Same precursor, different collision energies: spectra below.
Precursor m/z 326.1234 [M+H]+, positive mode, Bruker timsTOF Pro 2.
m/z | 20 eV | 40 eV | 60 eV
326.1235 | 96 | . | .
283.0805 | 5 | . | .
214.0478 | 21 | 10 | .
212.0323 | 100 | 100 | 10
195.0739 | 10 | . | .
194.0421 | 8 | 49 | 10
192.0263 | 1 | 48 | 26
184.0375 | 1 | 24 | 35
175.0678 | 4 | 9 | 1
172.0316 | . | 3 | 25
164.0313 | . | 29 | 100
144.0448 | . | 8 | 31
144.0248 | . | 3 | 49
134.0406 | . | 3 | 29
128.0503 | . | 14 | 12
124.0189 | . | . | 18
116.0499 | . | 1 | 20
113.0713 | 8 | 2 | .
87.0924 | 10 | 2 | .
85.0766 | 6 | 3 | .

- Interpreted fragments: 87.0924 C4H11N2+
- Top-ranked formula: C14H14F3N5O
- Tentative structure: O=C(c1nnn(-c2ccccc2)c1C(F)(F)F)N1CCNCC1
